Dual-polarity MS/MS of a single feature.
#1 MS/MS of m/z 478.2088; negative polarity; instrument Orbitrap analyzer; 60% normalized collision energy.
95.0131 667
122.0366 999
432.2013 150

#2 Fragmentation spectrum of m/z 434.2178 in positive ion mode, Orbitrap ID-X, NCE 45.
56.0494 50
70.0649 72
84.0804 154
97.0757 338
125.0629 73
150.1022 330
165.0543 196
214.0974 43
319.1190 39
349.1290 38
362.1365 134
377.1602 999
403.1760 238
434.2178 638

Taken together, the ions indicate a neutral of 433.2106 from 478.2088 as [M+HCOO]-, 433.2105 from 434.2178 as [M+H]+.
Anyone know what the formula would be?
C24H27N5O3
Annotate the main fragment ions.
from the [M+H]+ precursor, 403.1760 C23H23N4O3+, 377.1602 C21H21N4O3+, 165.0543 C9H9O3+, 150.1022 C8H12N3+, 97.0757 C5H9N2+
Annotation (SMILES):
COc1cc(OC)cc(C(=O)Nc2ccc(-c3ccc(N4CCN(C)CC4)nn3)cc2)c1
